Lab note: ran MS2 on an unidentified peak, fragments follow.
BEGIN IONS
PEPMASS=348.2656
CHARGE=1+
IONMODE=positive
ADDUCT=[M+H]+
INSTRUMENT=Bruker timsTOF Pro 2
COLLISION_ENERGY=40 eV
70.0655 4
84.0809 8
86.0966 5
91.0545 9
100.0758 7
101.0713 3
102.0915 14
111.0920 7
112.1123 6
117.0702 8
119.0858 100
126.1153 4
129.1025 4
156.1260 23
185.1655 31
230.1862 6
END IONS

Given [M+H]+, one obtains M = 348.2656 - 1.0073 = 347.2583 Da.
Accurate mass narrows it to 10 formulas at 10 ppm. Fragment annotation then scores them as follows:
C17H34FN3O3 -0.3 ppm, 51%
C20H33N3O2 +3.0 ppm, 100%
C25H33N -8.6 ppm, 59%
For C20H33N3O2, m/z 185.1655 corresponds to C10H21N2O+; C25H33N offers no such fragment.
The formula C20H33N3O2 best accounts for the observed fragments, at +3.0 ppm and RDBE 6.
Can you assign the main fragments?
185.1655 C10H21N2O+, loss of C10H13NO
156.1260 C8H16N2O+, loss of C12H18NO
119.0858 C9H11+, loss of C11H23N3O2
117.0702 C9H9+, loss of C11H25N3O2
102.0915 C5H12NO+, loss of C15H22N2O
91.0545 C7H7+, loss of C13H27N3O2; benzyl/tropylium
84.0809 C5H10N+, loss of C15H24N2O2
Top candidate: 2-[3-ethyl-4-(2-hydroxypropyl)piperazin-1-yl]-N-[1-(2-methylphenyl)ethyl]acetamide, C20H33N3O2, SMILES CCC1CN(CC(=O)NC(C)c2ccccc2C)CCN1CC(C)O
